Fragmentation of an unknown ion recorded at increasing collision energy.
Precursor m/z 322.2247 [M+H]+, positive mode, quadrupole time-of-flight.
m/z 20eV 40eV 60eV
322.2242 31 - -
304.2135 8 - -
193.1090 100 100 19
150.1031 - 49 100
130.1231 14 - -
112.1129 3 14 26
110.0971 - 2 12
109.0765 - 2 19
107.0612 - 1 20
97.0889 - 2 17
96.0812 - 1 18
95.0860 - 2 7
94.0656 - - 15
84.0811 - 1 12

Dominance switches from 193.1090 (C9H13N4O+) to 150.1031 (C8H12N3+) across the collision energy range.
Fragments	193.1090 C9H13N4O+, 150.1031 C8H12N3+, 130.1231 C7H16NO+, 112.1129 C7H14N+, 110.0971 C7H12N+, 109.0765 C6H9N2+, 107.0612 C6H7N2+, 97.0889 C6H11N+
Formula	C16H27N5O2
Smiles	Cc1cc(CNC(=O)N2CCCC2C(C)(C)O)nc(N(C)C)n1
